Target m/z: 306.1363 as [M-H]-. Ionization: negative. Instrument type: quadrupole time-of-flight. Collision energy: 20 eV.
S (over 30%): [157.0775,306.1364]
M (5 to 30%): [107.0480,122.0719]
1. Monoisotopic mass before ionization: 307.1433
2. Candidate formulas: C9H19ClFN9 (-0.1 ppm), C17H17N5O (+0.9 ppm), C14H26FNOS2 (-1.3 ppm), C12H17F4N5 (+5.1 ppm), C11H21F4NO4 (+9.5 ppm); 23 CHNOPSFCl formulas within 10 ppm
3. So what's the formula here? C17H17N5O
4. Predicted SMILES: CCc1ncc(NC(=O)c2cnn(-c3ccccc3C)c2)cn1
